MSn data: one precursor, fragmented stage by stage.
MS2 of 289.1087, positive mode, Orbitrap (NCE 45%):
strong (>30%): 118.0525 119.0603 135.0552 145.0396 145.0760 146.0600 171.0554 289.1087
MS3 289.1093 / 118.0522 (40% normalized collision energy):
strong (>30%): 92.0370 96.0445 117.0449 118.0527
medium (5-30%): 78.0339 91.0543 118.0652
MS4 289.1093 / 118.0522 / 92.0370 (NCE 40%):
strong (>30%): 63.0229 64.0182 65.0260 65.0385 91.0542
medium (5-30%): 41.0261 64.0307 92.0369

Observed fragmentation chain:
C17H13N4O+, minus C10H7N2O gives C7H6N2+, minus C2H2 gives C5H4N2+
1. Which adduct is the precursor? [M+H]+
2. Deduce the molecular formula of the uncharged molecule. C17H12N4O
3. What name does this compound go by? N-(quinolin-3-yl)imidazo[1,2-a]pyridine-6-carboxamide
4. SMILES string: O=C(Nc1cnc2ccccc2c1)c1ccc2nccn2c1
